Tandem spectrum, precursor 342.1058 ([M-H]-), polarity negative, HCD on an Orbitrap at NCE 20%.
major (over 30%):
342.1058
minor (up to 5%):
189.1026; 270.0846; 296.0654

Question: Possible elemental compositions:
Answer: C18H15F2N3O2 (-0.5 ppm), C12H23ClFN3O3S (-0.6 ppm), C13H16ClF2N7 (+2.0 ppm), C13H18F5N3S (-3.2 ppm), C11H12F3N9O (+4.0 ppm); 38 CHNOPSFCl formulas within 5 ppm
Question: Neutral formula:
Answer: C18H15F2N3O2
Question: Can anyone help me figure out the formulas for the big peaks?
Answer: 270.0846 C15H10F2N3-; 189.1026 C11H13N2O-
Question: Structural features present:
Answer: ester, aniline nitrogen, benzene ring, pyridine, aryl fluoride
Question: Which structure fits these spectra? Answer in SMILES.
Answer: c1(Nc2ccc(F)c(F)c2)c(C(=O)OCC)cnc2nc(C)ccc12
